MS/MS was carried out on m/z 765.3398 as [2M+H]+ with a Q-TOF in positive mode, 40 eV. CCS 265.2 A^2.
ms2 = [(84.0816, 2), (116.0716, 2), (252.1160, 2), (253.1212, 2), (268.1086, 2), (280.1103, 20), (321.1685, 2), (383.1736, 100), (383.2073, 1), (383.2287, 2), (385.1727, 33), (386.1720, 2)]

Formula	C19H27ClN2O4
Diagnostic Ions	84.0816 = tetrahydropyridinium (piperidine type)
Smiles	CCN(CC(=O)O)C1CCN(C(=O)C(C)Oc2cc(C)ccc2Cl)CC1
